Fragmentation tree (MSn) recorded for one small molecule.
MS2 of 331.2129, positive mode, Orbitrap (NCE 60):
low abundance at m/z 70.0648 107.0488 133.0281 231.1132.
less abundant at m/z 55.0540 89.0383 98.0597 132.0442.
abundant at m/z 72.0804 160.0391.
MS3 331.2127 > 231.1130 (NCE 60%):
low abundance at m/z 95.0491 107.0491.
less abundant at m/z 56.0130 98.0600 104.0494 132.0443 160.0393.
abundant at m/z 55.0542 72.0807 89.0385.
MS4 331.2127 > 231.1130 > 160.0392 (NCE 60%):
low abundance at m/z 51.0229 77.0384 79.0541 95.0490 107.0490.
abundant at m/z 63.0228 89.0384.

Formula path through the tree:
C18H27N4O2+ -(C5H12N2)-> C13H15N2O2+ -(C4H9N)-> C9H6NO2+
Q: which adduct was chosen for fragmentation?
[M+H]+
Assigned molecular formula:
C18H26N4O2
Best-matching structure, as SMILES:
O=C(c1ccc(CNC(=O)N2CCCC2)cc1)N1CCN(C)CC1
